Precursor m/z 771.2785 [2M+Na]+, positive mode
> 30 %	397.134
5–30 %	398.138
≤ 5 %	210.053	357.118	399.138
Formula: C20H20F2N2O3
Precursor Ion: C40H40F4N4NaO6+
Groups: amide, lactam, benzene ring
Smiles: CC(NC(=O)c1ccccc1N1CCCC1=O)c1ccccc1OC(F)F
Instrument: Bruker timsTOF Pro 2
Collision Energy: 40 eV
Ccs: 265.3
